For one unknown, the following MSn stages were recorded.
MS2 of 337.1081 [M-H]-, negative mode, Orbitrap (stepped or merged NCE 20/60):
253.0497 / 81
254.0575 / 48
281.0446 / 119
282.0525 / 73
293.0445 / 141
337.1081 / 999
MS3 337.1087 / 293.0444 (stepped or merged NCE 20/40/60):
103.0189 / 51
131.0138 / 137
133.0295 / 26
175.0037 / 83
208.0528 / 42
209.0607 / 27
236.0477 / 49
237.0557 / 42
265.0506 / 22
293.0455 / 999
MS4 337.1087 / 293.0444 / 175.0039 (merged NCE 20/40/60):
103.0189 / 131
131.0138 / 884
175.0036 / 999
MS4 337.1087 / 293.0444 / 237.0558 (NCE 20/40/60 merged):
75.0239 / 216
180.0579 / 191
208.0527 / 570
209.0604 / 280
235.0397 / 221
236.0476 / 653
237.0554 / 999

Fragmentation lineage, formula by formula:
C20H17O5-, minus C3H8 gives C17H9O5-, minus C8H6O gives C9H3O4-
C20H17O5-, minus C3H8 gives C17H9O5-, minus C2O2 gives C15H9O3-
Formula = C20H18O5
Class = Phenylpropanoids and polyketides > Isoflavonoids
Smiles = CC(C)=CCc1c(O)cc2occ(-c3ccc(O)cc3)c(=O)c2c1O
Name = Wighteone
Reported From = Lupinus albus, Erythrina suberosa, Erythrina variegata, Maclura cochinchinensis and 23 more
